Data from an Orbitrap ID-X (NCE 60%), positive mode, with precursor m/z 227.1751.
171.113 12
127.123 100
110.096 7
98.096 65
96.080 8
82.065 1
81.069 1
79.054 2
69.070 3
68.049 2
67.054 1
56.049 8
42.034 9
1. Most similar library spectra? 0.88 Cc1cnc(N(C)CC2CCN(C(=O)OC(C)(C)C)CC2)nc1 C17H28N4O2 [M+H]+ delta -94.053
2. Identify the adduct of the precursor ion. [M+H]+
3. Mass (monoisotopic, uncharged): 226.1681
4. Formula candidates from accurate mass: C12H22N2O2 (-1.3 ppm)
5. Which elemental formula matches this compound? C12H22N2O2
6. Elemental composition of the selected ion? C12H23N2O2+
7. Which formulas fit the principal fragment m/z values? 171.113 C8H15N2O2+; 127.123 C7H15N2+; 98.096 C6H12N+
8. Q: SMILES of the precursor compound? CC(C)(C)OC(=O)N1CC2(CCNCC2)C1
